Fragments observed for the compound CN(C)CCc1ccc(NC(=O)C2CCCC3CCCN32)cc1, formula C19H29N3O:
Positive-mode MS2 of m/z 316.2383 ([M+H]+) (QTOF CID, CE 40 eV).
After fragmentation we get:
{[96.0808] 11 (C6H10N+); [124.1124] 100 (C8H14N+); [126.1280] 11 (C8H16N+); [169.1335] 3 (C9H17N2O+)}
